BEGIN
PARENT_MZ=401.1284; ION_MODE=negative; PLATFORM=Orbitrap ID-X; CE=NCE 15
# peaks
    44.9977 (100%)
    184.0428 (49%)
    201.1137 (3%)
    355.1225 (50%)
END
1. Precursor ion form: [M+HCOO]-
2. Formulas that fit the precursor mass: C18H20N4O2S (-1.4 ppm), C12H22ClF5N2O2 (+3.4 ppm), C18H17FN4O3 (+4.9 ppm); 41 CHNOPSFCl formulas within 5 ppm
3. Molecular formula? C18H20N4O2S
4. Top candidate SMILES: CN(C1CCN(c2ccc(C#N)nc2)C1)S(=O)(=O)Cc1ccccc1
5. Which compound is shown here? N-[1-(6-cyanopyridin-3-yl)pyrrolidin-3-yl]-N-methyl-1-phenylmethanesulfonamide
